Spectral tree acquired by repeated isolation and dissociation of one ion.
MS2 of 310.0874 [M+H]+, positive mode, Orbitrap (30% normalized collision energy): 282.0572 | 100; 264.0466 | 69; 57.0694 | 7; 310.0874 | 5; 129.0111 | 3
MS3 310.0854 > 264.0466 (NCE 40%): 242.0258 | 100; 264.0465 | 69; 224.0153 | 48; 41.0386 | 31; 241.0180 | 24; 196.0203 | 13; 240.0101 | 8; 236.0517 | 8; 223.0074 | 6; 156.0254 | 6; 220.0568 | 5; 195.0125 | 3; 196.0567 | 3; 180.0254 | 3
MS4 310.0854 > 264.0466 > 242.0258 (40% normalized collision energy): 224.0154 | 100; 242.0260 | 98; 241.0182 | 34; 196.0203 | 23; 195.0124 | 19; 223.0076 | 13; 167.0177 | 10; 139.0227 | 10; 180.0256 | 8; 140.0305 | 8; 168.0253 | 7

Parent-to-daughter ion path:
C15H14F2NO4+ -(C2H6O)-> C13H8F2NO3+ -(FH3)-> C13H5FNO3+
{"formula": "C15H13F2NO4", "smiles": "CCOC(=O)c1cn2c3c(c(F)c(F)cc3c1=O)OCC2C"}
